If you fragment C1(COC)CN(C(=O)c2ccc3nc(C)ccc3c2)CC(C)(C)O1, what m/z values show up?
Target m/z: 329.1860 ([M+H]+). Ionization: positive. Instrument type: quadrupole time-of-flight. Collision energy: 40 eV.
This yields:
329.187 : 100 "C19H25N2O3+"
172.076 : 43 "C11H10NO+"
144.082 : 23 "C10H10N+"
143.074 : 15 "C10H9N+"
199.088 : 13 "C12H11N2O+"
170.061 : 10 "C11H8NO+"
241.134 : 7 "C15H17N2O+"
185.121 : 3
